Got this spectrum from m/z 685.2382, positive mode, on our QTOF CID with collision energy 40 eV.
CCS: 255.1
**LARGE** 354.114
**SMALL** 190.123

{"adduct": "[2M+Na]+", "neutral_mass": "331.1242", "formula": "C18H21NO3S", "fragments": "354.114 C18H21NNaO3S+", "smiles": "c1cccc(CS(=O)(=O)c2ccccc2)c1C(=O)NCC(C)C"}
